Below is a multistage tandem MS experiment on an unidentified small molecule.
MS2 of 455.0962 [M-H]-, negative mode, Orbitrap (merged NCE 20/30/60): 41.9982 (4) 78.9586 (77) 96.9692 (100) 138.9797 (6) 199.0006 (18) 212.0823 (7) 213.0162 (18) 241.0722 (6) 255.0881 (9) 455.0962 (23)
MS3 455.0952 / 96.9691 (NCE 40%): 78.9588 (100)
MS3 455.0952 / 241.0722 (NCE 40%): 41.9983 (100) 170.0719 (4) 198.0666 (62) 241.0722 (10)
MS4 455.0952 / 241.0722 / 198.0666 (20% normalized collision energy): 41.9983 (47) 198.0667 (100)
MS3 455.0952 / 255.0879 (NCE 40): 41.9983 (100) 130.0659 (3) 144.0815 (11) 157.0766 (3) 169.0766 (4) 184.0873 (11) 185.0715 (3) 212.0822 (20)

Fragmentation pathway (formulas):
C17H20N4O9P-, minus C17H18N4O5 gives H2O4P-
Formula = C17H21N4O9P
Np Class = Alkaloids / Pseudoalkaloids / pteridine alkaloids
Smiles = Cc1cc2nc3c(=O)[nH]c(=O)nc-3n(CC(O)C(O)C(O)COP(=O)(O)O)c2cc1C
Name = flavin mononucleotide
Reported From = Homo sapiens
